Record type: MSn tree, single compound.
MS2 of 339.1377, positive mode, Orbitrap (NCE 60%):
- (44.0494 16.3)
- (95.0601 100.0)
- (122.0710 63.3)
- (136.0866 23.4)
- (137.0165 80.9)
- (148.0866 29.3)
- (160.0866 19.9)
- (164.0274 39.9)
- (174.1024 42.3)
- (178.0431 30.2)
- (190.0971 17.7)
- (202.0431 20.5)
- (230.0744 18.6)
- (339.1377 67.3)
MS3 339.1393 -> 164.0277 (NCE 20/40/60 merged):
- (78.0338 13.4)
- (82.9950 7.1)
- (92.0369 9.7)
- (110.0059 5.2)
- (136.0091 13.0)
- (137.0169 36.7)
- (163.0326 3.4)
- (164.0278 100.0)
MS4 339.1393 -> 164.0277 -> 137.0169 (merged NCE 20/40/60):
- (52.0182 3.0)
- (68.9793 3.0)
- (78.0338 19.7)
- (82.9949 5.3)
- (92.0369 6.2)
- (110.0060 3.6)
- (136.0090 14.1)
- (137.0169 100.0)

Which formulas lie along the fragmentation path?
C17H19N6S+ -(C10H13N3)-> C7H6N3S+ -(CHN)-> C6H5N2S+
Question: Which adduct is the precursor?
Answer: [M+H]+
Question: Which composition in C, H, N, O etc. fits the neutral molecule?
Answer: C17H18N6S
Question: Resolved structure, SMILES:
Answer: Cc1cncnc1N1CC2CN(c3nc4cnccc4s3)CC2C1
